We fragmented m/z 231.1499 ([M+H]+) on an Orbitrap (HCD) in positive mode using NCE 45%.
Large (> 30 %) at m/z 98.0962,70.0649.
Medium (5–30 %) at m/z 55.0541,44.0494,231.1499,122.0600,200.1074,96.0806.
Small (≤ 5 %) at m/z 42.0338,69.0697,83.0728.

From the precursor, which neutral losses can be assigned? CH5N (methylamine) to 200.1074. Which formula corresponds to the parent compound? C14H18N2O. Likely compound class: Indoles and derivatives / Hydroxyindoles. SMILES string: CN1CCC(c2c[nH]c3ccc(O)cc23)CC1.
